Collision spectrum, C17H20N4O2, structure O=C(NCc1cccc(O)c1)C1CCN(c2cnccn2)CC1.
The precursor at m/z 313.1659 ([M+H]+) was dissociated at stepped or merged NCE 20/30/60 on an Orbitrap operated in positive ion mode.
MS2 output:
ProductMz;I(rel) [%];label
81.045;17;C4H5N2+
82.065;19;C5H8N+
107.049;40;C7H7O+
108.055;54;C5H6N3+
134.071;15;C7H8N3+
162.102;44;C9H12N3+
190.097;100;C10H12N3O+
313.166;82;C17H21N4O2+
